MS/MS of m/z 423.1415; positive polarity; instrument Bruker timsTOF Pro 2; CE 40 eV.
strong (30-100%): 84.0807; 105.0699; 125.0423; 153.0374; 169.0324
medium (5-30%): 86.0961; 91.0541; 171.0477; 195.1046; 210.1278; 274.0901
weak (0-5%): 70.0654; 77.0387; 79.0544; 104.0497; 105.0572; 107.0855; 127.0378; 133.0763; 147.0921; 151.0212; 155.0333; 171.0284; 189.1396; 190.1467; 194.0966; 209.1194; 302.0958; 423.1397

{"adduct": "[M+H]+", "formula": "C20H26N2O4S2", "smiles": "Cc1ccc(S(=O)(=O)Nc2cc(S(=O)(=O)N3CCCCC3)ccc2C)c(C)c1"}
